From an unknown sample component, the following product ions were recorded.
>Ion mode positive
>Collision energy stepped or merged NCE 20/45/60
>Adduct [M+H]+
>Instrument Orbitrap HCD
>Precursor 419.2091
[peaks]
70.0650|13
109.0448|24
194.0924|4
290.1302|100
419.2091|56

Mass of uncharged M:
418.2016
What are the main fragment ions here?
290.1302 C15H17FN3O2+; 194.0924 C9H12N3O2+; 109.0448 C7H6F+; 70.0650 C4H8N+
Which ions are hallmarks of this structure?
109.0448 = fluorobenzyl
Elemental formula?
C21H27FN4O4
Calculate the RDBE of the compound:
10
Identify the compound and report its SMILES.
O=C1N(Cc2ccc(F)cc2)C(=O)NC12CCN(CC(=O)NCC1CCCO1)CC2
